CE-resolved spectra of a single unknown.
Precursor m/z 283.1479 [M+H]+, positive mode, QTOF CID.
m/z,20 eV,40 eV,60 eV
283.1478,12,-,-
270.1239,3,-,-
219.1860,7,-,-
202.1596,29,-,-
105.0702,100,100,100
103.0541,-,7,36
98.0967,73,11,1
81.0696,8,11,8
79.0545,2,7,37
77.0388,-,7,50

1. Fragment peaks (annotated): 105.0702 C8H9+; 103.0541 C8H7+; 98.0967 C6H12N+; 81.0696 C6H9+; 79.0545 C6H7+; 77.0388 C6H5+
2. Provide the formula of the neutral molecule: C14H22N2O2S
3. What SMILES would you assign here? Cc1ccccc1CS(=O)(=O)NC1(CN)CCCC1
